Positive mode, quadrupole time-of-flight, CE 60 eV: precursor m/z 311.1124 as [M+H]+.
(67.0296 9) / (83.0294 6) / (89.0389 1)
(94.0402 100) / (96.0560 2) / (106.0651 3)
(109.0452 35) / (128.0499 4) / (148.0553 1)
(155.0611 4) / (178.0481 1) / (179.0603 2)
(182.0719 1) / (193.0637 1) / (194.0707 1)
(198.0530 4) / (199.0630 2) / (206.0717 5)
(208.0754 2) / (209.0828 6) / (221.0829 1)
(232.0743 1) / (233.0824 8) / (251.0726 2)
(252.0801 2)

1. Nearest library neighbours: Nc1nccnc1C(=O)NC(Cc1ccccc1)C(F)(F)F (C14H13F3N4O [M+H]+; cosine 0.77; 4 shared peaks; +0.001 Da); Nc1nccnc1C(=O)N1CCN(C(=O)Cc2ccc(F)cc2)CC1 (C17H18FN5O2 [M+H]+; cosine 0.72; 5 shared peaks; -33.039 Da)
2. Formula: C14H13F3N4O
3. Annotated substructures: amide; benzene ring; trifluoromethyl
4. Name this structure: 3-amino-N-[2-(3,3,3-trifluoropropyl)phenyl]pyrazine-2-carboxamide
5. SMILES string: Nc1nccnc1C(=O)Nc1ccccc1CCC(F)(F)F
